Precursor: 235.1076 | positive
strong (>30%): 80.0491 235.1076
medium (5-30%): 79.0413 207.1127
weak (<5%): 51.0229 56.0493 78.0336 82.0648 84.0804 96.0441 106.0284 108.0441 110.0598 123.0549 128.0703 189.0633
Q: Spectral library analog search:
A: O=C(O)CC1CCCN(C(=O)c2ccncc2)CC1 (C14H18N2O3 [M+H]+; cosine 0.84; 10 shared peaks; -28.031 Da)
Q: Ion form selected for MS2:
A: [M+H]+
Q: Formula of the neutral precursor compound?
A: C12H14N2O3
Q: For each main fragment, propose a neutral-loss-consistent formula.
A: 207.1127 C11H15N2O2+, 128.0703 C6H10NO2+, 108.0441 C6H6NO+, 80.0491 C5H6N+, 79.0413 C5H5N+
Q: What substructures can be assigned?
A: carboxylic acid; amide; pyridine; piperidine
Q: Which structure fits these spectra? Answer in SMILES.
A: O=C(O)C1CCCN(C(=O)c2ccncc2)C1
Q: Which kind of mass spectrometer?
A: Orbitrap ID-X, MSn scans merged into one pseudo-MS2
Q: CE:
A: stepped or merged NCE 20/40/45/60
